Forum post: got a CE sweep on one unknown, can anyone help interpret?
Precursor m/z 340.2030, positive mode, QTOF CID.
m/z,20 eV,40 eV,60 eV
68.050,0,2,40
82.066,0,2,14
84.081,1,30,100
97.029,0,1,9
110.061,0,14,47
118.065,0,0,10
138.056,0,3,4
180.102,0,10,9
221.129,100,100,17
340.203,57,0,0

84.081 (C5H10N+) becomes the base peak at high energy, while 221.129 (C12H17N2O2+) holds that role at low energy.
Q: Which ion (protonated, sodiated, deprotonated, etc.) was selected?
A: [M+H]+
Q: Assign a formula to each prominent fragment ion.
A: 221.129 C12H17N2O2+, 180.102 C10H14NO2+, 118.065 C8H8N+, 110.061 C6H8NO+, 84.081 C5H10N+, 82.066 C5H8N+, 68.050 C4H6N+
Q: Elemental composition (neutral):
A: C20H25N3O2
Q: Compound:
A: 1-{2-[(2,3-dihydro-1H-indol-1-yl)methyl]pyrrolidin-1-yl}-2-(3,5-dimethyl-1,2-oxazol-4-yl)ethan-1-one
Q: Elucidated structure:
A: Cc1noc(C)c1CC(=O)N1CCCC1CN1CCc2ccccc21
